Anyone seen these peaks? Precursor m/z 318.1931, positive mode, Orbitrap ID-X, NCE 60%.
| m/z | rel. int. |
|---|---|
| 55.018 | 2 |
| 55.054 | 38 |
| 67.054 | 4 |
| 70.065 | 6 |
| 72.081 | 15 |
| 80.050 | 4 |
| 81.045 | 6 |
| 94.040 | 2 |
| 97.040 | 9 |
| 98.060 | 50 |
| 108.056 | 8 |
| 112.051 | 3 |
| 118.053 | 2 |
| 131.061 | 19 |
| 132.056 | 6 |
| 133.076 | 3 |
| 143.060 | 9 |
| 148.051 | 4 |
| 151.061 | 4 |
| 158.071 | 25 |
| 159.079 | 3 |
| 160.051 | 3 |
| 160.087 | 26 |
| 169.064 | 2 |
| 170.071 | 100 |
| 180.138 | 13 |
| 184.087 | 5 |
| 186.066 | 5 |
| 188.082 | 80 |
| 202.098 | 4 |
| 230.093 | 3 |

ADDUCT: [M+H]+
FORMULA: C16H23N5O2
SMILES: C1CCN(C(=O)CC2CCN(c3nccnc3C(N)=O)CC2)C1
